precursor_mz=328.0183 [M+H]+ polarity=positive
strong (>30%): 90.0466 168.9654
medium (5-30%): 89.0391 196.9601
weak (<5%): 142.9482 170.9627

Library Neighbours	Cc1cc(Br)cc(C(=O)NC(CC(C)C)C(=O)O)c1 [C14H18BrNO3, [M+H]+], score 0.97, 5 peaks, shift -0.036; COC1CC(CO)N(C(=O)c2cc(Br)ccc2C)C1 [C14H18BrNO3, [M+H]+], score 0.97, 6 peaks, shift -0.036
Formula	C13H14BrNO4
Fragments	196.9601 C8H6BrO+, 168.9654 C7H6Br+, 90.0466 C7H6+, 89.0391 C7H5+
Smiles	Cc1ccc(Br)cc1C(=O)N1CCOC(C(=O)O)C1
Instrument	Bruker timsTOF Pro 2
Collision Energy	60 eV
Ccs	162.4
